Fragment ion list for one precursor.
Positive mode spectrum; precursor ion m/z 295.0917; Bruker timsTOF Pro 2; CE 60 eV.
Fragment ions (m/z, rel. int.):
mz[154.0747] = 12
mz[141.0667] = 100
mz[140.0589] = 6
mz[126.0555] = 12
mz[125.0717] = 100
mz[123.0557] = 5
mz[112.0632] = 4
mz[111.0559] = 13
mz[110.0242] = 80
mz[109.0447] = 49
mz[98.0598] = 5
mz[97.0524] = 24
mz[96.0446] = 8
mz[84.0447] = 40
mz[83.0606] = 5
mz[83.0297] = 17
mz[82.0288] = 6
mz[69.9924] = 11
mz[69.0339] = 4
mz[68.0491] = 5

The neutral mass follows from [M+H]+ as 295.0917 - 1.0073 = 294.0844 Da.
We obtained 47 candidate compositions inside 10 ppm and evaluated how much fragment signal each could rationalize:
C11H16F2N2O3S -1.9 ppm, 100%
C14H15FN2O2S +2.0 ppm, 100%
C11H13F3N2O4 +5.7 ppm, 100%
C10H15FN2O7 -6.5 ppm, 100%
Explained-intensity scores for C14H15FN2O2S and C11H13F3N2O4 are indistinguishable; the molecular formula is C14H15FN2O2S (+2.0 ppm, RDBE 8).
Fragment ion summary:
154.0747 C7H10N2O2+, loss of C7H6FS
141.0667 C6H9N2O2+, loss of C8H7FS
140.0589 C6H8N2O2+, loss of C8H8FS
110.0242 C5H4NO2+, loss of C9H12FNS
109.0447 C7H6F+, loss of C7H10N2O2S; fluorobenzyl
Structure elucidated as Cn1c(CSCc2cccc(F)c2)cc(=O)n(C)c1=O; its formula is C14H15FN2O2S.
Be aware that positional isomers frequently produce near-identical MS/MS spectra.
